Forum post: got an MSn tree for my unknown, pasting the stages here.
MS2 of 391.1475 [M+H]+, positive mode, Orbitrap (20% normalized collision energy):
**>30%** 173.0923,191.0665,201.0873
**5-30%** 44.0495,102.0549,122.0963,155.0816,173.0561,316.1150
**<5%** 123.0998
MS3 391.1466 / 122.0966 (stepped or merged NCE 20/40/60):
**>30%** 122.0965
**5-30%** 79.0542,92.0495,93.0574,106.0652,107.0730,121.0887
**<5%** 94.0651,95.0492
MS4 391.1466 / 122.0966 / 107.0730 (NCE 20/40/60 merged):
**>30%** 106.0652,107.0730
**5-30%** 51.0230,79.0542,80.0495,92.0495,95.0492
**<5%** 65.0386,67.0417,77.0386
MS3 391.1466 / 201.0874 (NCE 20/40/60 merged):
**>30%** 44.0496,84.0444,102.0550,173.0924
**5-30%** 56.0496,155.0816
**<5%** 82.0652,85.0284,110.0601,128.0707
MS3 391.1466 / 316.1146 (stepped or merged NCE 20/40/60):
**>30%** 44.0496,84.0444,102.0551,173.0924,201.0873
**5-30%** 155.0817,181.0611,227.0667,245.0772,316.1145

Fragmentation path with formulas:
C14H23N4O9+, minus C6H10N2O5 gives C8H13N2O4+
C14H23N4O9+, minus C2H5NO2 gives C12H18N3O7+
FORMULA	C14H22N4O9
NAME	Epitalon
SMILES	CC(N)C(=O)NC(CCC(=O)O)C(=O)NC(CC(=O)O)C(=O)NCC(=O)O
